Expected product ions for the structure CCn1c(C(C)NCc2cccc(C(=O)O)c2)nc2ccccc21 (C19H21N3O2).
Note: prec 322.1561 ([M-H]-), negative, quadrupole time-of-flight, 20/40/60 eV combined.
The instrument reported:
> 30 %	117.046 [C7H5N2-], 145.078 [C9H9N2-], 250.136 [C16H16N3-], 322.157 [C19H20N3O2-]
5–30 %	130.054 [C8H6N2-], 143.062 [C9H7N2-]
